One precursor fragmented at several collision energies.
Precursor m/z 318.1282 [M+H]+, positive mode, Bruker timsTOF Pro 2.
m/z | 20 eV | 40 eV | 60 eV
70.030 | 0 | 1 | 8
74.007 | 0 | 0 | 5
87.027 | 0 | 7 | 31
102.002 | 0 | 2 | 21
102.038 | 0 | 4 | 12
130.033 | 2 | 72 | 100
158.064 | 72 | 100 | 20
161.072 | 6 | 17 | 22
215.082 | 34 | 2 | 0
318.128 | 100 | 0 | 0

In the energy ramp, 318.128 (C16H20N3O2S+) starts as the base peak and 130.033 (C5H8NOS+) ends as it.
- Best-fit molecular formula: C16H19N3O2S
- Best-matching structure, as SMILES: C1CSCCN1C(=O)CCn1c(C)nc2ccccc2c1=O
